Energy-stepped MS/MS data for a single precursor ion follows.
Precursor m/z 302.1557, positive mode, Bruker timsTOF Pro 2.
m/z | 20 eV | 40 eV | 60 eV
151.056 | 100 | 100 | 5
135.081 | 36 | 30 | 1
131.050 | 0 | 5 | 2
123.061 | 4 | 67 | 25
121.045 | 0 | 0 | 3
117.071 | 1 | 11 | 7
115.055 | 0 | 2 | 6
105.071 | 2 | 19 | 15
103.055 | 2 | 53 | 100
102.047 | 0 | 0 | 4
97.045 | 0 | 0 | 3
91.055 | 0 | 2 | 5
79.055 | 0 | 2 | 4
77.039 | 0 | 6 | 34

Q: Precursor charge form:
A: [M+H]+
Q: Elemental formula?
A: C18H20FNO2
Q: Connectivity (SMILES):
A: CC(NC1CCOc2c(F)cccc21)c1cccc(CO)c1
